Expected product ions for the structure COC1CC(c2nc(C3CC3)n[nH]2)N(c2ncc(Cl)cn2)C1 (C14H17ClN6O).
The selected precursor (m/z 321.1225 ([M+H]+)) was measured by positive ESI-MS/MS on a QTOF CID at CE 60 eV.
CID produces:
78.0344/12 [C5H4N+] 85.9797/11 112.9906/42 [C4H2ClN2+] 118.0530/13 [C7H6N2+] 142.0171/9 [C5H5ClN3+] 153.0217/28 [C7H6ClN2+] 154.0171/100 [C6H5ClN3+] 180.0326/78 [C8H7ClN3+]
Ion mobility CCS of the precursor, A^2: 173.7
